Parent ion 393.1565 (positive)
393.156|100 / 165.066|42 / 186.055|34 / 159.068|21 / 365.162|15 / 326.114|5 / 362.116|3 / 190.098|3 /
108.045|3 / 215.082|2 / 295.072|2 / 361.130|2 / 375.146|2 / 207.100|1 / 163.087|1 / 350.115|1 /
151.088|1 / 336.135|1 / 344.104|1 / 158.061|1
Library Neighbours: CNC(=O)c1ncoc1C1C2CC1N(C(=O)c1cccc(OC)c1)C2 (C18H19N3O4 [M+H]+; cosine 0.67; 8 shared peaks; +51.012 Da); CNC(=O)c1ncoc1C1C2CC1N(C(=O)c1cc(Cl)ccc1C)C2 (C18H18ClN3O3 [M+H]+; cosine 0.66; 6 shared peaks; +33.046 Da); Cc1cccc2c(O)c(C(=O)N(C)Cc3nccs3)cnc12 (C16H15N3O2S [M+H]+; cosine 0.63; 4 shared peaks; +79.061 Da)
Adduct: [M+H]+
Formula: C21H20N4O4
Fragments: 365.162 C20H21N4O3+, 362.116 C20H16N3O4+, 186.055 C11H8NO2+, 165.066 C8H9N2O2+
Smiles: CNC(=O)c1ncoc1C1C2CC1N(C(=O)c1cc(OC)nc3ccccc13)C2
Name: 5-[2-(2-methoxyquinoline-4-carbonyl)-2-azabicyclo[2.1.1]hexan-5-yl]-N-methyl-1,3-oxazole-4-carboxamide
Instrument: Bruker timsTOF Pro 2
Collision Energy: 20 eV
Ccs: 184.6
